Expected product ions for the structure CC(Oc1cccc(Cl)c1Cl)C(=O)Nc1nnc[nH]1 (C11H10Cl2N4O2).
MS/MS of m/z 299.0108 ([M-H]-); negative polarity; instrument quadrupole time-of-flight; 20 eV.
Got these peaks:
major [30-100%]: [226.9896 160.9567 [C6H3Cl2O-] 137.0469 [C5H5N4O-]]
moderate [5-30%]: [299.0111 [C11H9Cl2N4O2-] 83.0361 [C2H3N4-]]
minor [0-5%]: [138.0316 [C5H4N3O2-]]
